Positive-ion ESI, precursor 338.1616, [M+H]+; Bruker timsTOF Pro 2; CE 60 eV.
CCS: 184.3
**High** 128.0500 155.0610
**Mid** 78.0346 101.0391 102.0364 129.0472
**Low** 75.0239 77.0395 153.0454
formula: C18H19N5O2
fragments: 155.0610 C10H7N2+; 128.0500 C9H6N+; 101.0391 C8H5+
name: 2-{[(2R,6R)-2-methyl-6-(3-methyl-1,2,4-oxadiazol-5-yl)morpholin-4-yl]methyl}indolizine-1-carbonitrile
smiles: Cc1noc(C2CN(Cc3cn4ccccc4c3C#N)CC(C)O2)n1
